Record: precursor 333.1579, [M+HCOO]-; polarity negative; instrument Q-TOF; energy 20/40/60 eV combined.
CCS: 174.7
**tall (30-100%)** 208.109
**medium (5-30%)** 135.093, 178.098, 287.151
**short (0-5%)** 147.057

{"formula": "C15H20N4O2", "groups": "amide, pyrazole", "smiles": "Cc1c(C2OCCC2C(=O)NCc2ccc[nH]2)cnn1C", "name": "(2S,3S)-2-(1,5-dimethyl-1H-pyrazol-4-yl)-N-[(1H-pyrrol-2-yl)methyl]oxolane-3-carboxamide"}
